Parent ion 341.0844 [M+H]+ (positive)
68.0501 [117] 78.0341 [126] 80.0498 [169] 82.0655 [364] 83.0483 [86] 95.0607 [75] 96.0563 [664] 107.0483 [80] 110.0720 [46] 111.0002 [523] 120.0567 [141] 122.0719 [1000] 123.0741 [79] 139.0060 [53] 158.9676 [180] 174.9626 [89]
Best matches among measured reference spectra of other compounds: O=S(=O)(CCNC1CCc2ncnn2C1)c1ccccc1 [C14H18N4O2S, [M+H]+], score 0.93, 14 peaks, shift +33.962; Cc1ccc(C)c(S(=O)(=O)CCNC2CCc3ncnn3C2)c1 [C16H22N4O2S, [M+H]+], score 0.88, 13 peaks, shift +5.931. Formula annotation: C14H17ClN4O2S. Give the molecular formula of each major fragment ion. 122.0719 C6H8N3+, 111.0002 C6H4Cl+, 96.0563 C4H6N3+. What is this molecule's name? N-[2-(4-chlorobenzenesulfonyl)ethyl]-5H,6H,7H,8H-[1,2,4]triazolo[1,5-a]pyridin-6-amine. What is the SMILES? O=S(=O)(CCNC1CCc2ncnn2C1)c1ccc(Cl)cc1. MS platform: Bruker timsTOF Pro 2. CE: 60 eV. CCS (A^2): 174.7.
